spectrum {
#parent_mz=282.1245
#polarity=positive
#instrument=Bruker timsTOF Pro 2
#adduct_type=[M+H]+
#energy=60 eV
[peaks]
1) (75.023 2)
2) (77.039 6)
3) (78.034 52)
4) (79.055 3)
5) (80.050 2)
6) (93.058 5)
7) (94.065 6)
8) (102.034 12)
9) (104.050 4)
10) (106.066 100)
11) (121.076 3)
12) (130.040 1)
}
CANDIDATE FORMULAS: C7H17FN7O2P (+2.4 ppm), C16H15N3O2 (+2.8 ppm), C8H16F5N3O2 (+3.4 ppm); 21 CHNOPSFCl formulas within 10 ppm
FORMULA: C16H15N3O2
PRECURSOR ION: C16H16N3O2+
FRAGMENTS: 106.066 C7H8N+, 102.034 C7H4N+, 78.034 C5H4N+
SMILES: N#Cc1ccc(OCC(=O)NCCc2ccccn2)cc1
NAME: 2-(4-cyanophenoxy)-N-[2-(pyridin-2-yl)ethyl]acetamide
